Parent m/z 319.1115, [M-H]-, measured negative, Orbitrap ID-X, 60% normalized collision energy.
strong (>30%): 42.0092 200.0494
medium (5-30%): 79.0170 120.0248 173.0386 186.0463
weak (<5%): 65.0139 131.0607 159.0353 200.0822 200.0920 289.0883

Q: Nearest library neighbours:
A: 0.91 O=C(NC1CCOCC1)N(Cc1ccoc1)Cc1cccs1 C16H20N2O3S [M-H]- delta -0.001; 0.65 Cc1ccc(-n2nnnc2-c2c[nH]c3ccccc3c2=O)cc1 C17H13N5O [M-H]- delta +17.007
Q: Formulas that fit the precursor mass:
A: C17H13FN6 (+0.6 ppm), C16H20N2O3S (-2.1 ppm), C9H23ClFN4O3P (+2.3 ppm), C16H23ClF2S (+3.3 ppm), C11H23F2O6P (-3.9 ppm); 29 CHNOPSFCl formulas within 5 ppm
Q: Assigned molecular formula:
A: C17H13FN6
Q: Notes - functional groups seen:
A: benzene ring, pyrazole, aryl fluoride
Q: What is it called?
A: 5-[5-(4-fluorophenyl)-1H-pyrazol-4-yl]-1-(4-methylphenyl)-1H-tetraazole
Q: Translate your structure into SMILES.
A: Cc1ccc(-n2nnnc2-c2cn[nH]c2-c2ccc(F)cc2)cc1
